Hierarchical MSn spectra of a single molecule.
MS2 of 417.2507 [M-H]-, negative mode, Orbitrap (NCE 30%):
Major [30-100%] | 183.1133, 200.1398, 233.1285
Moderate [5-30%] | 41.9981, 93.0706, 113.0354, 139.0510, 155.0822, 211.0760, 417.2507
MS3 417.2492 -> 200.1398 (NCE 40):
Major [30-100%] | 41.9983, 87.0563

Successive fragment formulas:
C22H33N4O4- -(C13H15NO2)-> C9H18N3O2-
{"formula": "C22H34N4O4", "smiles": "CC=CC=CC=CC(=O)N(C)C(C(=O)NC(C)C(=O)N1CCCC1C(N)=O)C(C)C"}
